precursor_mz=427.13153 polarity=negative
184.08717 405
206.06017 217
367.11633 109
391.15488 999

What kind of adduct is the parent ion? [M+Cl]-. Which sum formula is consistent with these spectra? C25H20N4O. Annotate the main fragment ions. 391.15488 C25H19N4O-, 206.06017 C14H8NO-, 184.08717 C11H10N3-. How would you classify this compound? Benzenoids / Fluorenes. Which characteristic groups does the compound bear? urea; benzene ring; pyrimidine. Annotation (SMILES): Cc1ncc(NC(=O)NC2c3ccccc3-c3ccccc32)c(-c2ccccc2)n1. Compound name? TrkA-IN-1. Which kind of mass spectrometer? Orbitrap ID-X. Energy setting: NCE 20.
